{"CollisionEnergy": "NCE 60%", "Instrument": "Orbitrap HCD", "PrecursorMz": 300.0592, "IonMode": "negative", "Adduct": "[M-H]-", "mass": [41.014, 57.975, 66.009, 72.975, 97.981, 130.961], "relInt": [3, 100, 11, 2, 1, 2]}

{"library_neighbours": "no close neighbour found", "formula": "C10H15N5O2S2", "fragments": "57.975 CNS-", "rdbe": "6", "smiles": "NC(=O)C1CCN(C(=O)CSc2nnc(N)s2)CC1"}
